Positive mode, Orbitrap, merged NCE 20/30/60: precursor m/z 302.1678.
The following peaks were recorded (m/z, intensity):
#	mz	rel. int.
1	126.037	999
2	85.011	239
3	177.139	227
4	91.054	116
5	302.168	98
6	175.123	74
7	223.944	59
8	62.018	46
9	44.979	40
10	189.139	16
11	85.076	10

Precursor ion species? [M+H]+
What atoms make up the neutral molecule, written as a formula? C17H23N3S
Structure, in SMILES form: Cc1nc(C)c(CN2CCN(Cc3ccccc3)CC2)s1
